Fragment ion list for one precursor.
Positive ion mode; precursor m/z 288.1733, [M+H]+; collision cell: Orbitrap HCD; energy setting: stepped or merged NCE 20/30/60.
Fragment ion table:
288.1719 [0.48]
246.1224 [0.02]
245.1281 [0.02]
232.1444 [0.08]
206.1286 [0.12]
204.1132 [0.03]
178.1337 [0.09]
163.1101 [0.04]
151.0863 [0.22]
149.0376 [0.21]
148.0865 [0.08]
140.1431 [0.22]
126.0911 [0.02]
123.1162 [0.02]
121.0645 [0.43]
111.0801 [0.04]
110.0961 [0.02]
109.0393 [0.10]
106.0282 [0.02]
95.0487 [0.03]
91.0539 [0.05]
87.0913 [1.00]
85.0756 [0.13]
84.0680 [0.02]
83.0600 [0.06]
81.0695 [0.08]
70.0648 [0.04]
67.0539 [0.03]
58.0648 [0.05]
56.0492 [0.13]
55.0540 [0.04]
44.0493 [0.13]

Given [M+H]+, one obtains M = 288.1733 - 1.0073 = 287.1660 Da.
Considering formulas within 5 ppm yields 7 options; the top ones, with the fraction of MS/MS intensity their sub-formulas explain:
C13H25N3O2S -2.5 ppm, 89%
C11H19F2N7 -3.4 ppm, 68%
C14H26NO3P +3.5 ppm, 37%
C13H25N3O2S was retained as the molecular formula: -2.5 ppm, RDBE 3, best fragment agreement.
Observed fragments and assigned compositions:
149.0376 C4H9N2O2S+, loss of C9H17N
140.1431 C9H18N+, loss of C4H8N2O2S
87.0913 C4H11N2+, loss of C9H15NO2S
85.0756 C4H9N2+, loss of C9H17NO2S
81.0695 C6H9+, loss of C7H17N3O2S
56.0492 C3H6N+, loss of C10H20N2O2S
44.0493 C2H6N+, loss of C11H20N2O2S
The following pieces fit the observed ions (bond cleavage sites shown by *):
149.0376 *S(=O)(=O)N1CCNCC1
140.1431 *N1CCCCC1C1CCC1
87.0913 *N1CCNCC1
85.0756 *N1CCNCC1
Identified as O=S(=O)(N1CCNCC1)N1CCCCC1C1CCC1 (molecular formula C13H25N3O2S).
